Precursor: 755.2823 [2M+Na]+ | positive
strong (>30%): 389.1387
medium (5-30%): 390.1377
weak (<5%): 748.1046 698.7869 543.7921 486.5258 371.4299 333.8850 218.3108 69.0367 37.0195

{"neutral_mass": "366.1474", "formula": "C15H22N6O3S", "instrument": "Bruker timsTOF Pro 2", "collision_energy": "20/40/60 eV combined", "ccs": "260.9"}
